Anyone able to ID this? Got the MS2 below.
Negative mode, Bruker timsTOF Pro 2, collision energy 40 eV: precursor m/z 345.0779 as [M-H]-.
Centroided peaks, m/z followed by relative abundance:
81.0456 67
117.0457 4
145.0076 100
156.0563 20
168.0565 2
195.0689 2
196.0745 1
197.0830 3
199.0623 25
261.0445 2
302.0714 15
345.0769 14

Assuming [M-H]-, subtracting the adduct gives 345.0779 + 1.0073 = 346.0852 Da for the neutral.
Mass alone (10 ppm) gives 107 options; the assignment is C14H14N6O3S, error +1.1 ppm, RDBE 11.
Annotated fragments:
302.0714 C13H12N5O2S-, loss of isocyanic acid (CHNO)
199.0623 C10H7N4O-, loss of C4H6N2O2S
145.0076 C4H5N2O2S-, loss of C10H8N4O
81.0456 C4H5N2-, loss of C10H8N4O3S
Candidate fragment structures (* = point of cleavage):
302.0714 *c1ccn(-c2ccccc2NS(=O)(=O)c2cnn(C)c2)n1
199.0623 *Nc1ccccc1-n1ccc(C(N)=O)n1
145.0076 *S(=O)(=O)c1cnn(C)c1
81.0456 *c1cnn(C)c1
Best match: Cn1cc(S(=O)(=O)Nc2ccccc2-n2ccc(C(N)=O)n2)cn1 [C14H14N6O3S]
